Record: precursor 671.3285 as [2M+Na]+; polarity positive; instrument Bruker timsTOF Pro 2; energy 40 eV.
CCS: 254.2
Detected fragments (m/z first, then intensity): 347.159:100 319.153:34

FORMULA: C17H20N6O
SMILES: N#CCCCn1nnc(C2(NC(=O)c3ccccc3)CCCC2)n1
